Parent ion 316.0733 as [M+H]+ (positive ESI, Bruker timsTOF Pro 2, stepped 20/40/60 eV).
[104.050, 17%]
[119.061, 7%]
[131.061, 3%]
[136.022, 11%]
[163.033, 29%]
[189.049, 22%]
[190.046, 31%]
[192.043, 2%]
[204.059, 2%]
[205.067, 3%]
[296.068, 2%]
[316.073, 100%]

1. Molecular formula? C13H12F3N3OS
2. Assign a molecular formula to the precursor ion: C13H13F3N3OS+
3. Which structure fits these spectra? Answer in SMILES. CC(NC(=O)CC(F)(F)F)c1nc(-c2ccncc2)cs1
